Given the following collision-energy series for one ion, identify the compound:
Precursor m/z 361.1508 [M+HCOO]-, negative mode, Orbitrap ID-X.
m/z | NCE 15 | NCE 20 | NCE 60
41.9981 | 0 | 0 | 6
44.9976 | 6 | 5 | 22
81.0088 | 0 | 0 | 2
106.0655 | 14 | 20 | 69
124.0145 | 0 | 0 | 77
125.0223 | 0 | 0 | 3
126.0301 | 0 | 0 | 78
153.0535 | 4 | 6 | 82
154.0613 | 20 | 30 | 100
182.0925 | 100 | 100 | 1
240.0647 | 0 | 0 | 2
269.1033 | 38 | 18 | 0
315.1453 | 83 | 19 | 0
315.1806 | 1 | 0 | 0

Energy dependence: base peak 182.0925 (C8H12N3O2-) at low CE -> 154.0613 (C6H8N3O2-) at high CE.
1. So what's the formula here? C16H20N4O3
2. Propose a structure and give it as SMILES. c1(OCC)nc(OCC)ncc1NC(=O)Nc1ccccc1C
